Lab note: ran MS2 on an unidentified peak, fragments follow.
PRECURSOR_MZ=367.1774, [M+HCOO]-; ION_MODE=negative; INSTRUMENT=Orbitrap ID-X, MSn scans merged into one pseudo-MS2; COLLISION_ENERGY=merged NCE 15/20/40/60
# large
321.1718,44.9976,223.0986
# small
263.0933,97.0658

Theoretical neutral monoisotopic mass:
322.1794
The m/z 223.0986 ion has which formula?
C13H11N4-
Neutral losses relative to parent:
CH2O2 (formic acid from the adduct) to 321.1718
Which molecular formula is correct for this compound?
C19H22N4O
Compute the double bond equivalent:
11
Can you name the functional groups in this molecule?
amide, benzene ring, imidazole, pyrimidine
SMILES:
Cc1c(-c2cccc(NC(=O)CC(C)(C)C)c2)nc2ncccn12
